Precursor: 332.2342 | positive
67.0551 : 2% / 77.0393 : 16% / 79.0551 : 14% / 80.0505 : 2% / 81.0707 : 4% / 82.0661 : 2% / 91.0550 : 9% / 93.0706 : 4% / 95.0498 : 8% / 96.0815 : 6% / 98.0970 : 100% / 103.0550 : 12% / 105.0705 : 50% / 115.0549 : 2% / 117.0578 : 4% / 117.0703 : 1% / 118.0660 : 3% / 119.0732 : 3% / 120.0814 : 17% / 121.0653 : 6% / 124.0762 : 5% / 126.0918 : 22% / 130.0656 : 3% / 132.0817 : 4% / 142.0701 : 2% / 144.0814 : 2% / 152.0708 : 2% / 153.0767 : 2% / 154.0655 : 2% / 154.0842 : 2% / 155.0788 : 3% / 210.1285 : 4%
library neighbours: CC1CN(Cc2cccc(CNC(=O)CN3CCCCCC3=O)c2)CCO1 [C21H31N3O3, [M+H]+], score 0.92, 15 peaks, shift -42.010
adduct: [M+H]+
formula: C19H29N3O2
precursor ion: C19H30N3O2+
fragments: 126.0918 C7H12NO+, 105.0705 C8H9+, 98.0970 C6H12N+
diagnostic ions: 91.0550 = benzyl/tropylium; 77.0393 = phenyl
rdbe: 7
smiles: CCN(C)Cc1cccc(CNC(=O)CN2CCCCCC2=O)c1
instrument: Bruker timsTOF Pro 2
collision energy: 60 eV
ccs: 176.3
